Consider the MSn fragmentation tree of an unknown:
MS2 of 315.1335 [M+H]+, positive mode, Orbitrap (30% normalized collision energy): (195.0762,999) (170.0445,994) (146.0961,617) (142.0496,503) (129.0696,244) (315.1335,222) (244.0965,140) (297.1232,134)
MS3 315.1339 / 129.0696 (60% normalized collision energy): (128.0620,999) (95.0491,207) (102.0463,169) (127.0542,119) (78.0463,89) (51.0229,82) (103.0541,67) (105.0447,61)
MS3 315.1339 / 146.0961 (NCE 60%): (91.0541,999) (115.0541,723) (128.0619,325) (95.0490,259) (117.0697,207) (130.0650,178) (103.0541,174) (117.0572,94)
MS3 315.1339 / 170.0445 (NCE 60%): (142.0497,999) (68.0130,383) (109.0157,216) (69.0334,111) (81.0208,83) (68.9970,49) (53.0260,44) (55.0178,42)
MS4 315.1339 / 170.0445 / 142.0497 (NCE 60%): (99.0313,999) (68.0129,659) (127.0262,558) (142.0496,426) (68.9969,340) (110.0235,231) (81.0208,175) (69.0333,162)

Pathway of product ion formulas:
C17H19N2O4+, minus C7H10N2O4 gives C10H9+
C17H19N2O4+, minus C7H7NO4 gives C10H12N+
formula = C17H18N2O4
smiles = COc1c[nH]c(C(=O)N2CCOC(c3ccccc3)C2)cc1=O
